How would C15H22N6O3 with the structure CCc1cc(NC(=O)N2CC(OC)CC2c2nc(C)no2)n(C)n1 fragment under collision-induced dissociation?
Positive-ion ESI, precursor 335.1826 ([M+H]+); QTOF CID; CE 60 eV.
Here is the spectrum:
strong (>30%): 124.0508 152.0822
medium (5-30%): 68.0488 81.0444 83.0236 96.0558 122.0351 137.0590
weak (<5%): 69.0441 136.0510
Collision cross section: 181.4
